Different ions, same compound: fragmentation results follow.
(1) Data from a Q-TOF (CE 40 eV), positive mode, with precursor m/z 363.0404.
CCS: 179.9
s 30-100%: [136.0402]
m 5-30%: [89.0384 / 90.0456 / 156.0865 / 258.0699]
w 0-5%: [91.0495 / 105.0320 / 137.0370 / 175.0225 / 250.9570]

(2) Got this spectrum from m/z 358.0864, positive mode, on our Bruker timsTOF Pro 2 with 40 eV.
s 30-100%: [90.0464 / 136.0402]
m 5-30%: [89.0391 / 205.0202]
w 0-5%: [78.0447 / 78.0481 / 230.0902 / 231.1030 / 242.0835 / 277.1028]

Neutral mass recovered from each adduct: 340.0512 from 363.0404 as [M+Na]+, 340.0526 from 358.0864 as [M+NH4]+.
Best-fit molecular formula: C17H12N2O4S. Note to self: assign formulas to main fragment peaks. from the [M+Na]+ precursor, 175.0225 C10H7OS+; 136.0402 C7H6NO2+; 90.0456 C7H6+; 89.0384 C7H5+. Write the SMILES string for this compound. O=[N+]([O-])c1cccc(CN2c3cccc4cccc(c34)S2(=O)=O)c1.
